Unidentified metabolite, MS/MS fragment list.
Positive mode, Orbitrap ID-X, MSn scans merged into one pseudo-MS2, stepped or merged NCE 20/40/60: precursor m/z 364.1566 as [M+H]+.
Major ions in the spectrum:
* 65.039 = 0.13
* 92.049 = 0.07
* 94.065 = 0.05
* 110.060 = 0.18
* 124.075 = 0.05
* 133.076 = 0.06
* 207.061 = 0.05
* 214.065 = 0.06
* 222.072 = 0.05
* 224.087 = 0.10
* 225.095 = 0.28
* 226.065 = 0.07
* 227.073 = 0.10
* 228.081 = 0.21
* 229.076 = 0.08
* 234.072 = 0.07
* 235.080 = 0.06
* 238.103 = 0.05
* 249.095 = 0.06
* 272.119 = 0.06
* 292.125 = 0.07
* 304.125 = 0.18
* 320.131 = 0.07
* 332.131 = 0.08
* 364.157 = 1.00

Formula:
C20H18FN5O
Give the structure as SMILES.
Cc1cccc(-c2[nH]ncc2-c2ccc(F)c(-c3cnn(CCO)c3)c2)n1
